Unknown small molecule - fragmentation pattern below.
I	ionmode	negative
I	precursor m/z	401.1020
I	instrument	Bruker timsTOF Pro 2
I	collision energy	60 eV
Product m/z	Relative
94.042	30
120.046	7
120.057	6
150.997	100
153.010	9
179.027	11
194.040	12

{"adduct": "[M+HCOO]-", "neutral_mass": "356.1040", "precursor_ion": "C19H18ClN4O4-", "fragments": "194.040 C10H9ClNO-; 150.997 C8H4ClO-; 94.042 C4H4N3-", "formula": "C18H17ClN4O2", "groups": "amide; aniline nitrogen; benzene ring; piperidine; furan; aryl chloride", "smiles": "N1(C(=O)c2cc3cc(Cl)ccc3o2)CCC(Nc2cccnn2)CC1"}
